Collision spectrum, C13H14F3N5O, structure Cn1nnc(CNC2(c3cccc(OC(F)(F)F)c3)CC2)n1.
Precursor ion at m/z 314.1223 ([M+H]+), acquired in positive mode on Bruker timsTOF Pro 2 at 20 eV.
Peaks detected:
m/e	Intensity [%]	Annotation
218.0793	100	C10H11F3NO+
314.1231	52	C13H15F3N5O+
230.0793	25	C11H11F3NO+
201.0532	24	C10H8F3O+
243.0868	22
242.0789	15
245.0902	15
257.0804	12
214.0483	10	C10H7F3NO+
187.0373	9	C9H6F3O+
200.1188	8
228.0636	7	C11H9F3NO+
286.1168	5
271.0932	4
217.0715	4
216.0638	4	C10H9F3NO+
